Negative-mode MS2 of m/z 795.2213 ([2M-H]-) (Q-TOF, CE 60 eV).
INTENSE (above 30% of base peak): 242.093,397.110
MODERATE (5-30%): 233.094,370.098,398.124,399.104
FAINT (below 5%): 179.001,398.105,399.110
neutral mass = 398.1146
formula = C20H19ClN4O3
smiles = O=C(c1cccc(O)c1)N1CCN(Cc2nnc(-c3cccc(Cl)c3)o2)CC1
